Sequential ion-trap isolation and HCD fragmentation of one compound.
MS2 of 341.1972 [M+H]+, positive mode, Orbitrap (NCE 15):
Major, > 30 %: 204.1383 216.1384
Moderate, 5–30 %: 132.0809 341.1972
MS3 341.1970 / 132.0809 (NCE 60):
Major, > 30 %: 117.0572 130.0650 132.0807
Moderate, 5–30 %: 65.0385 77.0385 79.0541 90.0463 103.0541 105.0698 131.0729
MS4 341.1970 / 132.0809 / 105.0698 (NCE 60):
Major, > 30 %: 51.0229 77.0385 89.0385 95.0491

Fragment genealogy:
C19H25N4O2+, minus C10H15N3O2 gives C9H10N+, minus CHN gives C8H9+
Formula:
C19H24N4O2
Proposed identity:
1-METHYL-N-{[1-(3-METHYLBUTANOYL)-2,3-DIHYDRO-1H-INDOL-5-YL]METHYL}-1H-PYRAZOLE-5-CARBOXAMIDE
Inferred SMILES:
CC(C)CC(=O)N1CCc2cc(CNC(=O)c3ccnn3C)ccc21
